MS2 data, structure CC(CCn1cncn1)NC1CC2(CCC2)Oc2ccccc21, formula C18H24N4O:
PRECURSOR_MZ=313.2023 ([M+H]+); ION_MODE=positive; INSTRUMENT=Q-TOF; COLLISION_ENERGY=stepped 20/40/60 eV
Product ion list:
72.080:2% C4H10N+, 77.039:17% C6H5+, 79.054:9% C6H7+, 91.054:40% C7H7+, 103.054:4% C8H7+, 107.050:43% C7H7O+, 115.055:9% C9H7+, 117.070:13% C9H9+, 127.054:14% C10H7+, 128.065:3%, 129.069:4% C10H9+, 131.050:92% C9H7O+, 141.113:8% C6H13N4+, 144.056:5%, 145.065:17% C10H9O+, 145.101:16% C11H13+, 158.072:3% C9H8N3+, 173.097:100% C12H13O+
Collision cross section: 172.4
